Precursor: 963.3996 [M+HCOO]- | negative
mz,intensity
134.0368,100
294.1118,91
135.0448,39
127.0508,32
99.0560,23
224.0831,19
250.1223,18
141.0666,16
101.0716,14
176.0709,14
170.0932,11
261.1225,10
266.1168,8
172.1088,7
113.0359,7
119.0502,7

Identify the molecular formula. C46H58N6O14. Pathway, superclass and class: Amino acids and Peptides > Oligopeptides. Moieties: lactam; alcohol; methoxy; glycoside; benzene ring. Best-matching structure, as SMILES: CN1C(=O)C2Cc3ccc(cc3)Oc3cc(ccc3OC3OC(CO)C(O)C(O)C3O)CC1C(=O)NC(C)C(=O)NC(C)C(=O)N(C)C(Cc1ccc(OC)cc1)C(=O)NC(C)C(=O)N2C. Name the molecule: RA-XII. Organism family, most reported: Rubiaceae. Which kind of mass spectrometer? Orbitrap ID-X. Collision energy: stepped or merged NCE 15/20/60.
